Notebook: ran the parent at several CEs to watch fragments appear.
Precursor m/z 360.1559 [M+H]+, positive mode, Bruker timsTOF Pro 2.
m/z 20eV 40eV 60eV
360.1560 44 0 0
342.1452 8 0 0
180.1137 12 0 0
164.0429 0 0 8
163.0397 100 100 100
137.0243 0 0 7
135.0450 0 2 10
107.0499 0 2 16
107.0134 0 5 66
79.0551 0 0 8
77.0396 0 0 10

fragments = 180.1137 C9H14N3O+, 163.0397 C9H7O3+, 135.0450 C8H7O2+, 107.0499 C7H7O+, 107.0134 C6H3O2+, 77.0396 C6H5+
formula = C18H21N3O5
smiles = o1nc(C)nc1CC1(O)CCCN(C(=O)c2cccc3c2OCCO3)C1
name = 1-(2,3-dihydro-1,4-benzodioxine-5-carbonyl)-3-[(3-methyl-1,2,4-oxadiazol-5-yl)methyl]piperidin-3-ol
